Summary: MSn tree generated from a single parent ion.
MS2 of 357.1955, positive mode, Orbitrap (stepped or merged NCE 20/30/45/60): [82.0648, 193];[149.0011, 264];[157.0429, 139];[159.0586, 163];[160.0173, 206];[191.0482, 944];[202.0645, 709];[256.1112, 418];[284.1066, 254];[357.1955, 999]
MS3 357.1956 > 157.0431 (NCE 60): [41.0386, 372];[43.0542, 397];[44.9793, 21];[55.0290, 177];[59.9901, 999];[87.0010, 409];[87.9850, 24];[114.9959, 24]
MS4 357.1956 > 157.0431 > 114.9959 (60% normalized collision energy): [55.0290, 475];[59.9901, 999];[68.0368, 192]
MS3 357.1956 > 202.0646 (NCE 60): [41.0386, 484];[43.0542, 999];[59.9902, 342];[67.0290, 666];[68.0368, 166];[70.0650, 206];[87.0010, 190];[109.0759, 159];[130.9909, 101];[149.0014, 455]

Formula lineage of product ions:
C16H29N4O3S+ -(C10H20N2O2)-> C6H9N2OS+ -(C3H6)-> C3H3N2OS+
C16H29N4O3S+ -(C9H17NO)-> C7H12N3O2S+
Adduct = [M+H]+
Formula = C16H28N4O3S
Name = N-(BUTAN-2-YL)-1-{[1-(PROPAN-2-YL)-1H-IMIDAZOL-4-YL]SULFONYL}PIPERIDINE-4-CARBOXAMIDE
Smiles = CCC(C)NC(=O)C1CCN(S(=O)(=O)c2cn(C(C)C)cn2)CC1
